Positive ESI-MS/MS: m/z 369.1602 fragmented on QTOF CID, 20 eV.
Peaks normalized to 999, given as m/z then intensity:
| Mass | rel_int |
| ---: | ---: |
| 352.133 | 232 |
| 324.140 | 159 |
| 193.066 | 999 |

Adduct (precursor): [M+H]+. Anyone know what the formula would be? C24H20N2O2. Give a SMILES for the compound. NC(=O)C1Cc2ccccc2CN1C(=O)c1ccc2c(c1)-c1ccccc1C2.
